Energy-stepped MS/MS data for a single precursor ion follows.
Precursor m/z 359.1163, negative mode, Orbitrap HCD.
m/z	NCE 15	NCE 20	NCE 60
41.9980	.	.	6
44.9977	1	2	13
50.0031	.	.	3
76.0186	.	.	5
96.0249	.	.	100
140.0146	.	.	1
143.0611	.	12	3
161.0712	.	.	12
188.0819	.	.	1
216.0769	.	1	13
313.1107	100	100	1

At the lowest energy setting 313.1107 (C16H14FN4O2-) is the base peak; at the highest, 96.0249 (C5H3FN-) is.
PRECURSOR_TYPE: [M+HCOO]-
What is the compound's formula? C16H15FN4O2
Suggested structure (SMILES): O=C(NCc1cncc(N2CCCC2=O)c1)c1cncc(F)c1
What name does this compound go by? 5-fluoro-N-{[5-(2-oxopyrrolidin-1-yl)pyridin-3-yl]methyl}pyridine-3-carboxamide
